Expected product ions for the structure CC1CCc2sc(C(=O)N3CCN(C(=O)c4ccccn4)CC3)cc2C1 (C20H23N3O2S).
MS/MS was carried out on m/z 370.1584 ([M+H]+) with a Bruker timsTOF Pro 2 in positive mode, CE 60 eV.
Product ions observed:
mass/charge     Abund %  assignment
===================================
     78.034           3      C5H4N+
     79.054           2
     91.054           4
     93.070           3
     97.011           2      C5H5S+
    105.070           2
    107.086           4
    109.011           4      C6H5S+
    115.055           4
    117.070           9
    123.026           3      C7H7S+
    136.034           3      C8H8S+
    137.006          11     C7H5OS+
    151.022           4     C8H7OS+
    151.058           4     C9H11S+
    179.053         100   C10H11OS+
    181.050           6
Ion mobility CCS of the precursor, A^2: 190.3
